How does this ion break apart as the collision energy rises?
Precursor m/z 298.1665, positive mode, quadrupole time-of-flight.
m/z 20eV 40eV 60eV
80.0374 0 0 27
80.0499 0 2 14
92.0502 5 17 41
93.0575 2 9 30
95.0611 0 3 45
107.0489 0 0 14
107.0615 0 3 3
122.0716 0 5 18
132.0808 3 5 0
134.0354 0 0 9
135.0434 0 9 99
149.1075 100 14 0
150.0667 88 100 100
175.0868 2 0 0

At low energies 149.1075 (C9H13N2+) dominates the spectrum; 150.0667 (C7H8N3O+) does so at high energies.
1. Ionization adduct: [M+H]+
2. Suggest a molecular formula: C16H19N5O
3. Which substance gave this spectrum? 1-cyclopropyl-3-(2-ethylpyrimidin-5-yl)-1-[(pyridin-2-yl)methyl]urea
4. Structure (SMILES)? CCc1ncc(NC(=O)N(Cc2ccccn2)C2CC2)cn1
